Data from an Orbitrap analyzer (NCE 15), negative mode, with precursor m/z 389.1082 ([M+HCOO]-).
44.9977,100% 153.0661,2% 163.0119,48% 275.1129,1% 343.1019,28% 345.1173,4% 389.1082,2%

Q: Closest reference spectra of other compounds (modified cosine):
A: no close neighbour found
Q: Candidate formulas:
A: C9H21FN6O3S2 (-0.2 ppm), C14H15F3N4O3 (+1.1 ppm), C10H19F6N2O2P (+3.4 ppm), C10H22FN4O4PS (+4.8 ppm); 42 CHNOPSFCl formulas within 5 ppm
Q: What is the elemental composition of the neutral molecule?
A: C14H15F3N4O3
Q: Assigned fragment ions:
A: 345.1173 C14H16F3N4O3-; 343.1019 C14H14F3N4O3-
Q: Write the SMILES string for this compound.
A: Cc1noc(C)c1CC(=O)NCCn1nc(C(F)(F)F)ccc1=O
